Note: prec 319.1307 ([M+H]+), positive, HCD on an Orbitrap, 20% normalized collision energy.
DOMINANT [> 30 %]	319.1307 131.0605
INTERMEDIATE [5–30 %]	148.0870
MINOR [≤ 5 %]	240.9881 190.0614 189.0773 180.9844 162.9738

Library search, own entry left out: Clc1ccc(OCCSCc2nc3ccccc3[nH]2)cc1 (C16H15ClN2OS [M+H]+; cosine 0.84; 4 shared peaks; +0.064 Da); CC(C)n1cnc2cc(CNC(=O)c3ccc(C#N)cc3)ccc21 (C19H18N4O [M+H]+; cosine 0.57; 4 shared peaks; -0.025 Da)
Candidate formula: C17H14N6O
Top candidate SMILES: O=C(NCc1nc2ccccc2[nH]1)c1cc(-c2ccncc2)n[nH]1
